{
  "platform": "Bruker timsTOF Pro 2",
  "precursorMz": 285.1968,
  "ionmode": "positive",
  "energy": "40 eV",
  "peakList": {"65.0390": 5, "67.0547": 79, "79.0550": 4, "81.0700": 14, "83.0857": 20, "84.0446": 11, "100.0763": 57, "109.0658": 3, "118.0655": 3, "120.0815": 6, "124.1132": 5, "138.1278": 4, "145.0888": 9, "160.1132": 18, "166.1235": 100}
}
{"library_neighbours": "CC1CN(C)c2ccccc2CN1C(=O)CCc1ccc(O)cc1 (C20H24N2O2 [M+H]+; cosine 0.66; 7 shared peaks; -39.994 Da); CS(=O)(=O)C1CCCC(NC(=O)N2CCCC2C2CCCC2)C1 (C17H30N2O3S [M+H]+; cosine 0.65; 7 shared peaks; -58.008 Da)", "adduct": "[M+H]+", "neutral_mass": "284.1889", "formula": "C18H24N2O", "fragments": "166.1235 C10H16NO+; 100.0763 C5H10NO+; 67.0547 C5H7+", "smiles": "c1ccc2c(c1)CCN2C(C)CNC(=O)CC1C=CCC1"}
